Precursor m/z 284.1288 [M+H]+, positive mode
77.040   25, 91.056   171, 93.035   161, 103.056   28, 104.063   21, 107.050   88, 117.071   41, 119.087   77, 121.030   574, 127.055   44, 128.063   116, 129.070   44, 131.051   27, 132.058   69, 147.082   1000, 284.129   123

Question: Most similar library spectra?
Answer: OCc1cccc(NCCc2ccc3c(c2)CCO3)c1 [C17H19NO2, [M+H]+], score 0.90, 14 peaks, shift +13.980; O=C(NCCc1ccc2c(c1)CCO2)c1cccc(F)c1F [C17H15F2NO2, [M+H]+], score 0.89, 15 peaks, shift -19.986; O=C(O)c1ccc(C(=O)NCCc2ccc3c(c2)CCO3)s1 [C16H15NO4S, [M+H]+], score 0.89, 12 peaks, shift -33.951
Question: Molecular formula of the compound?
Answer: C17H17NO3
Question: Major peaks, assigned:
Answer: 147.082 C10H11O+, 121.030 C7H5O2+, 91.056 C7H7+
Question: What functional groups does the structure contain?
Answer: amide, phenol, benzene ring
Question: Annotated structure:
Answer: O=C(NCCc1ccc2c(c1)CCO2)c1cccc(O)c1
Question: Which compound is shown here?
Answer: N-[2-(2,3-dihydro-1-benzofuran-5-yl)ethyl]-3-hydroxybenzamide
Question: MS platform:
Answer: Bruker timsTOF Pro 2
Question: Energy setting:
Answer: stepped 20/40/60 eV
Question: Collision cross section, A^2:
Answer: 237.3
